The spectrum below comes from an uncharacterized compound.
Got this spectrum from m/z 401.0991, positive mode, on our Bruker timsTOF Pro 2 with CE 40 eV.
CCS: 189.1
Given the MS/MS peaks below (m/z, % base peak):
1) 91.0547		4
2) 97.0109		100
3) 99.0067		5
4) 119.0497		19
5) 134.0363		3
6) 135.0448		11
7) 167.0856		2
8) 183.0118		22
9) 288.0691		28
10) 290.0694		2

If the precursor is [M+H]+, then M = 401.0991 - 1.0073 = 400.0918 Da.
Accurate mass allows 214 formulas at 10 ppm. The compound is C20H20N2O3S2 (+0.7 ppm, 12 rings plus double bonds).
Fragment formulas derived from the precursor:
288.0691 C15H14NO3S+, loss of C5H7NS
183.0118 C8H7O3S+, loss of C12H14N2S
119.0497 C8H7O+, loss of C12H14N2O2S2
97.0109 C5H5S+, loss of C15H16N2O3S
91.0547 C7H7+, loss of C13H14N2O3S2; benzyl/tropylium
Pieces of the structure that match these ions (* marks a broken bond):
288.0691 *C(=O)c1cc(S(=O)(=O)NCc2ccccc2)ccc1C
183.0118 *C(=O)c1cc(S(*)(=O)=O)ccc1C
119.0497 *C(=O)c1cc(*)ccc1C
97.0109 *Cc1cccs1
The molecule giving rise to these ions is Cc1ccc(S(=O)(=O)NCc2ccccc2)cc1C(=O)NCc1cccs1 (C20H20N2O3S2).
